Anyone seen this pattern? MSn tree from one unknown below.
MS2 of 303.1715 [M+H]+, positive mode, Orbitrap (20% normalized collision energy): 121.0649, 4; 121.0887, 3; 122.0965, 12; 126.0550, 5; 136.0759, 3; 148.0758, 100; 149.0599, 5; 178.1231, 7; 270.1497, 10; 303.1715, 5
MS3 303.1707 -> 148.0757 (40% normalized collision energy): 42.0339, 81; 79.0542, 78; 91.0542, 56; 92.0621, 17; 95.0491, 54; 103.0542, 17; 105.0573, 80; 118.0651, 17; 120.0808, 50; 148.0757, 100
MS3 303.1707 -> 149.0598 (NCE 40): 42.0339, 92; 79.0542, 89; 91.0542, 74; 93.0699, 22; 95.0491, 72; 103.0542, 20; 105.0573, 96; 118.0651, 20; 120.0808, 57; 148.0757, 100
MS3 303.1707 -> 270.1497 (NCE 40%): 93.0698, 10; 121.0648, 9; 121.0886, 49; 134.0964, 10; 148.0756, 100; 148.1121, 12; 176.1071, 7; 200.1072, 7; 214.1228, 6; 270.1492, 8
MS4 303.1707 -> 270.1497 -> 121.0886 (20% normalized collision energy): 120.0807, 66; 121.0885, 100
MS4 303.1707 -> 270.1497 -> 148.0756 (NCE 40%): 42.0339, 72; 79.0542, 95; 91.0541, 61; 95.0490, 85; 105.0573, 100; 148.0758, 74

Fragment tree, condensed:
C17H23N2O3+ -(C8H13NO2)-> C9H10NO+
C17H23N2O3+ -(C8H14N2O)-> C9H9O2+
C17H23N2O3+ -(H3NO)-> C17H20NO2+ -(C9H9O2)-> C8H11N+
C17H23N2O3+ -(H3NO)-> C17H20NO2+ -(C8H10O)-> C9H10NO+
1. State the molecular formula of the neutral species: C17H22N2O3
2. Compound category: Organic oxygen compounds > Organooxygen compounds > Carbonyl compounds
3. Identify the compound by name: trichostatin A
4. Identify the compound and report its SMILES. CC(C=CC(=O)NO)=CC(C)C(=O)c1ccc(N(C)C)cc1
